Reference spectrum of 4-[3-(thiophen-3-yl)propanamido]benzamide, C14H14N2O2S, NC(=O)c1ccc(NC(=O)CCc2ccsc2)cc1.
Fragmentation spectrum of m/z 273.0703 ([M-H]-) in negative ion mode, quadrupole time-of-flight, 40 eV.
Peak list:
```text
92.0508(100)
96.0039(38)
109.0111(3)
111.0282(36)
117.0466(39)
135.0567(92)
175.0509(19)
255.0589(2)
```
Ion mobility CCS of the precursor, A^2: 168.6
